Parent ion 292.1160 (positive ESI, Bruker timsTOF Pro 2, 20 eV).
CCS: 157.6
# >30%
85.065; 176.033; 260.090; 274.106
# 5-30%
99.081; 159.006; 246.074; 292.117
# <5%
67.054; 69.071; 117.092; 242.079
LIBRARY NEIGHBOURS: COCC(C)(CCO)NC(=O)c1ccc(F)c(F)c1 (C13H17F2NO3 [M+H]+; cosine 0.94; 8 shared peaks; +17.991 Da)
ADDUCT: [M+H]+
CANDIDATE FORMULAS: C13H16F3NO3 (+1.7 ppm), C13H19F2NO2S (-6.0 ppm), C6H13F4N7O2 (+7.0 ppm), C7H19ClFN5O4 (-7.7 ppm); 31 CHNOPSFCl formulas within 10 ppm
FORMULA: C13H16F3NO3
FRAGMENTS: 274.106 C13H15F3NO2+; 260.090 C12H13F3NO2+; 176.033 C7H5F3NO+; 99.081 C6H11O+; 85.065 C5H9O+
SMILES: C(OC)C(C)(CCO)NC(=O)c1cc(F)c(F)cc1F
